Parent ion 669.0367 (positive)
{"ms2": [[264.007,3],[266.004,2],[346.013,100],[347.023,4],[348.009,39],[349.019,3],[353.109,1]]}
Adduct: [2M+Na]+
Neutral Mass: 323.0230
Formula: C11H14ClNO6S
Precursor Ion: C22H28Cl2N2NaO12S2+
Name: 3-(2-chloro-4,5-dimethoxybenzenesulfonamido)propanoic acid
Smiles: COc1cc(Cl)c(S(=O)(=O)NCCC(=O)O)cc1OC
Instrument: Bruker timsTOF Pro 2
Collision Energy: 40 eV
Ccs: 249.3
